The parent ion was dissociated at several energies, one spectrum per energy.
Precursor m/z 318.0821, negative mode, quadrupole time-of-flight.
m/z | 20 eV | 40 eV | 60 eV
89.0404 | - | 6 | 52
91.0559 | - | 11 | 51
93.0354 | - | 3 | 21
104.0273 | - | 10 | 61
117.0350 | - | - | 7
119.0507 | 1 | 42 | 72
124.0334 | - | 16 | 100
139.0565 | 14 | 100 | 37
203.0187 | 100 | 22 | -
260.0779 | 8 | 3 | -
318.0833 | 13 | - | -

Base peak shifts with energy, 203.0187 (C8H8FO3S-) first, then 124.0334 (C7H5FO-) at the top of the ramp.
{"adduct": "[M-H]-", "formula": "C13H18FNO5S", "smiles": "C(CC)N(CC(=O)O)S(=O)(=O)c1ccc(OC)c(F)c1C", "name": "2-(N-propyl-3-fluoro-4-methoxy-2-methylbenzenesulfonamido)acetic acid"}
